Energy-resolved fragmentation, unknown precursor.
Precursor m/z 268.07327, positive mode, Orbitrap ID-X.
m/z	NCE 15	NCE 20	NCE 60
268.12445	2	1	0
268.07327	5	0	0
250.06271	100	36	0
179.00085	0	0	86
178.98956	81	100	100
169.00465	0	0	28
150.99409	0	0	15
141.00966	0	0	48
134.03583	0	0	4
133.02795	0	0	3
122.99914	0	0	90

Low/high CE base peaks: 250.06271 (C13H13ClNO2+) / 178.98956 (C9H4ClO2+).
PRECURSOR_TYPE: [M+H]+
Which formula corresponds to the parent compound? C13H14ClNO3
What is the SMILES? C(C)(C)(O)CNC(=O)c1ccc(Cl)c2occc12
